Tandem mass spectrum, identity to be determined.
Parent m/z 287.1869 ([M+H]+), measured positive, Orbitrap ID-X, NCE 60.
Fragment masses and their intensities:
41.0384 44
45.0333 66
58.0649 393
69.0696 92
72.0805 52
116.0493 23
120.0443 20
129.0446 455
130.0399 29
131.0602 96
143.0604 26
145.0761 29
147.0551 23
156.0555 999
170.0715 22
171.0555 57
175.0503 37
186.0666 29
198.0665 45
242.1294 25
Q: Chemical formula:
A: C16H22N4O
Q: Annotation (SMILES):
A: CC(C)C(CN(C)C)NC(=O)c1nncc2ccccc12
